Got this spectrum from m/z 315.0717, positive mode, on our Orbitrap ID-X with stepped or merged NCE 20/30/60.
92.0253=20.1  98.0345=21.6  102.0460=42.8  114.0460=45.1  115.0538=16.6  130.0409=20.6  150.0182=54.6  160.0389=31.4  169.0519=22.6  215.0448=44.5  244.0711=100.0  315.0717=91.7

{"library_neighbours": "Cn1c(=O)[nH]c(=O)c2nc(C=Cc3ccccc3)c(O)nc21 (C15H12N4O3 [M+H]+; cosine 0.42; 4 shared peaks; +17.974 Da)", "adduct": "[M+H]+", "formula": "C14H10N4O5", "class": "Imidazolidines", "name": "dantrolene", "smiles": "c1([N+](=O)[O-])ccc(-c2ccc(C=NN3CC(=O)NC3=O)o2)cc1"}
